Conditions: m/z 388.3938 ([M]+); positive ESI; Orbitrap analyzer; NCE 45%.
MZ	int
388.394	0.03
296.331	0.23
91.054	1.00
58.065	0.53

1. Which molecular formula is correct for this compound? C27H50N+
2. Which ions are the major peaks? 296.331 C20H42N+; 91.054 C7H7+; 58.065 C3H8N+
3. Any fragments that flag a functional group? 91.054 = benzyl/tropylium; 58.065 = dimethyliminium
4. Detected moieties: quaternary ammonium, benzene ring, long alkyl chain
5. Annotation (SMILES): CCCCCCCCCCCCCCCCCC[N+](C)(C)Cc1ccccc1
6. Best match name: N-Benzyldimethylstearyl ammonium
